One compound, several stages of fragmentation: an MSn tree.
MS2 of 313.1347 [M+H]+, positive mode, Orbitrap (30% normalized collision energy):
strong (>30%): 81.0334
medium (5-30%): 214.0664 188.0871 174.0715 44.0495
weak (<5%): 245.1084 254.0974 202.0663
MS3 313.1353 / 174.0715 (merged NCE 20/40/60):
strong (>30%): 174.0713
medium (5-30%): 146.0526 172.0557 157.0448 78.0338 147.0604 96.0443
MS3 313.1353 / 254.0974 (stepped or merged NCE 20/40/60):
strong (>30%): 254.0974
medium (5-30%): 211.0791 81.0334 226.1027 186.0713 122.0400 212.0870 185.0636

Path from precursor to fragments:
C18H18FN2O2+, minus C7H9NO2 gives C11H9FN+
C18H18FN2O2+, minus C2H5NO gives C16H13FNO+
formula	C18H17FN2O2
smiles	CN(Cc1ccco1)C(=O)Cc1cccn1-c1ccc(F)cc1
name	2-[1-(4-FLUOROPHENYL)-1H-PYRROL-2-YL]-N-[(FURAN-2-YL)METHYL]-N-METHYLACETAMIDE
